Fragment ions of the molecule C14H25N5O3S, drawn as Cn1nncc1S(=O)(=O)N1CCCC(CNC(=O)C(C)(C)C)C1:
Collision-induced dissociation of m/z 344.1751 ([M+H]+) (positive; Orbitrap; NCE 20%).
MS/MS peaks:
# +++, over 30%
199.181,82.040,57.070
# ++, 5 to 30%
344.175,227.122,211.181,157.134,151.123,96.081,54.034
# +, up to 5%
260.118,245.132,115.123,98.096
